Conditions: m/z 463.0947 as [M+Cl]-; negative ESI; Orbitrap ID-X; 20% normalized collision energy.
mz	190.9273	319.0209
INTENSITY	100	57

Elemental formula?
C21H21ClN4O4
Can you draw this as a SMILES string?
COc1ccc(-c2ccc(=O)n(CCNC(=O)Nc3ccccc3Cl)n2)cc1OC
